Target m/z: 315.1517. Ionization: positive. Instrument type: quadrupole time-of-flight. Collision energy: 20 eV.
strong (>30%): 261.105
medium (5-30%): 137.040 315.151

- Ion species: [M+H]+
- Which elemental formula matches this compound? C18H19FN2O2
- Give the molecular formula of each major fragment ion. 261.105 C14H14FN2O2+, 137.040 C8H6FO+
- How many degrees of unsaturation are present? 10
- SMILES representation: Cc1ccc(F)cc1C(=O)NCc1ccnc(OCC2CC2)c1
